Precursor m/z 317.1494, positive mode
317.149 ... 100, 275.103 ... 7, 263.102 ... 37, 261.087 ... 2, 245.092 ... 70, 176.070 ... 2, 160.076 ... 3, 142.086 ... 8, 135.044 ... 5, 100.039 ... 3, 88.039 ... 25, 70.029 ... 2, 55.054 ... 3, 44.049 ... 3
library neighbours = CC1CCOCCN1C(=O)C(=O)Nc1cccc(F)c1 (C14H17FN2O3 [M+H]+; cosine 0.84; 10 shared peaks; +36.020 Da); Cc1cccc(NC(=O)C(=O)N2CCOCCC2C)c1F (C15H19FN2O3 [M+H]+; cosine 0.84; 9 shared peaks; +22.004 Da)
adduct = [M+H]+
formula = C17H20N2O4
smiles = COc1ccccc1-c1cc(C(=O)N2CCOCCC2C)no1
instrument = Orbitrap ID-X
collision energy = NCE 15
